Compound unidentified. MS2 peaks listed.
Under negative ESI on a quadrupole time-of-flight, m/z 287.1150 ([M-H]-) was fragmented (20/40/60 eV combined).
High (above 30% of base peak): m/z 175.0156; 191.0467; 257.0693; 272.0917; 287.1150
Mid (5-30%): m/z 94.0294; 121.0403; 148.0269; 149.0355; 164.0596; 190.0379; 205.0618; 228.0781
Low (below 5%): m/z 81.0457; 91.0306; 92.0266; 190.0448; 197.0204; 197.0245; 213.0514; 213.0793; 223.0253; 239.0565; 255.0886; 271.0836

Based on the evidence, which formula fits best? C14H16N4O3. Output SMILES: COc1ccc(NC(C)=O)cc1NC(=O)c1cnn(C)c1. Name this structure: N-(5-acetamido-2-methoxyphenyl)-1-methyl-1H-pyrazole-4-carboxamide.
